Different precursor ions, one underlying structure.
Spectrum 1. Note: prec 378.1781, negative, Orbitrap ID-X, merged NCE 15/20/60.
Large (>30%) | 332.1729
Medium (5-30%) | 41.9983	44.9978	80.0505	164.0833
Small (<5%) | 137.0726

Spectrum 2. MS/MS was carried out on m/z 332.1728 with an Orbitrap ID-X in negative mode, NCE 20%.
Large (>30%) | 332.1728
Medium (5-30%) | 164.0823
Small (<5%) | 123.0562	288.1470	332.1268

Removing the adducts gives 333.1799 from 378.1781 as [M+HCOO]-; 333.1801 from 332.1728 as [M-H]-.
- What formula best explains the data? C16H23N5O3
- Give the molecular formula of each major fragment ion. from the [M-H]- precursor, 164.0823 C8H10N3O-, 123.0562 C6H7N2O-
- Inferred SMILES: CC1=NNC(=O)C1CCNC(=O)c1nn(C)c2c1CC(C)OC2C
